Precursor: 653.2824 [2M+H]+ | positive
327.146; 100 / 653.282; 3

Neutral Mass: 326.1379
Formula: C17H18N4O3
Fragments: 327.146 C17H19N4O3+
Instrument: Bruker timsTOF Pro 2
Collision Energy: 20 eV
Ccs: 238.9
